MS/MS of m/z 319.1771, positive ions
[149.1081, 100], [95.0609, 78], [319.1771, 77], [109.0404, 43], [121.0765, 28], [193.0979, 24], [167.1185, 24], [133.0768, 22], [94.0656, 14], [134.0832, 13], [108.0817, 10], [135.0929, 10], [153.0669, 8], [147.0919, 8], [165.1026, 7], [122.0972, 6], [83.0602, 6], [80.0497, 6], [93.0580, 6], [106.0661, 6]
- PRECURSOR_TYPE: [M+H]+
- Neutral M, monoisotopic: 318.1692
- Molecular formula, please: C16H22N4O3
- Precursor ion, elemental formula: C16H23N4O3+
- Assigned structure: O1CCCC(C(=O)Nc2c(C)noc2CC)C1c1cnn(C)c1
- Instrument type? Bruker timsTOF Pro 2
- Energy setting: stepped 20/40/60 eV
- CCS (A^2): 181.2
